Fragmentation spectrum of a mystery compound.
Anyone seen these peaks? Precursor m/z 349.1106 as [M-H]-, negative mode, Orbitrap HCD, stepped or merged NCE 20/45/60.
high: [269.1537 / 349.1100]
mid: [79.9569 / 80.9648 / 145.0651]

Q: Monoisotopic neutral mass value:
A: 350.1188
Q: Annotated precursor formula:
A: C18H21O5S-
Q: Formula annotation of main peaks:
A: 269.1537 C18H21O2-, 145.0651 C10H9O-, 80.9648 HO3S-, 79.9569 O3S-
Q: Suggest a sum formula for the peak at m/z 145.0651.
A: C10H9O-
Q: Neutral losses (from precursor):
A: O3S (sulfur trioxide) to 269.1537
Q: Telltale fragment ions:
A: 79.9569 = SO3 radical anion
Q: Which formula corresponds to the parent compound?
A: C18H22O5S
Q: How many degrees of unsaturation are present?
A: 8
Q: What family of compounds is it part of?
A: Sulfated steroids
Q: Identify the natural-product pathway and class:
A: Terpenoids > Steroids > Estrane steroids
Q: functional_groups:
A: ketone; sulfate ester; benzene ring; steroid-type tetracycle
Q: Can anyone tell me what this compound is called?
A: Estrone sulfate
Q: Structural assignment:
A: CC12CCC3c4ccc(OS(=O)(=O)O)cc4CCC3C1CCC2=O
